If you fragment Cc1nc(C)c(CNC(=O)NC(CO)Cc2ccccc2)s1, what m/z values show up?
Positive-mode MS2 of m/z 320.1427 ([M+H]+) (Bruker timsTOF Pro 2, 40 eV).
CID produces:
Peak m/z|abundance
169.044|100
127.045|12
126.038|20
114.037|10
91.055|5
85.011|3
CCS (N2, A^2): 175.2
